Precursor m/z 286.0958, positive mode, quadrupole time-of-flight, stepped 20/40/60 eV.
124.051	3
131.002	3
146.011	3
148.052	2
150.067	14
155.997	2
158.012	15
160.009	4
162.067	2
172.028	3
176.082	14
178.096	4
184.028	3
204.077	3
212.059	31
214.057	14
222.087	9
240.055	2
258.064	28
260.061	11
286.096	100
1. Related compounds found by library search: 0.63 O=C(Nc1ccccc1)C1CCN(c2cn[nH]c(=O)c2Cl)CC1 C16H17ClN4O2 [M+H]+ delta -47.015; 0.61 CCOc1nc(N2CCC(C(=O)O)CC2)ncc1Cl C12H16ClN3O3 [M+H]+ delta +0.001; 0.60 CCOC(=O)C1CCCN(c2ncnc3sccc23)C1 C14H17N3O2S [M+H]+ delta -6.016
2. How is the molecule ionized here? [M+H]+
3. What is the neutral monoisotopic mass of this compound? 285.0880
4. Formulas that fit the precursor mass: C7H13F2N5O5 (+0.2 ppm), C12H16ClN3O3 (+1.8 ppm), C11H16N3O4P (+2.4 ppm), C8H14F3N5OS (+4.9 ppm); 30 CHNOPSFCl formulas within 10 ppm
5. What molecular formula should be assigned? C12H16ClN3O3
6. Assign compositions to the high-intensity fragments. 258.064 C10H13ClN3O3+, 222.087 C10H12N3O3+, 212.059 C9H11ClN3O+, 178.096 C9H12N3O+, 176.082 C9H10N3O+, 158.012 C5H5ClN3O+, 150.067 C7H8N3O+, 146.011 C4H5ClN3O+
7. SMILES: c1(=O)[nH]ncc(N2CCCC(C(=O)OCC)C2)c1Cl
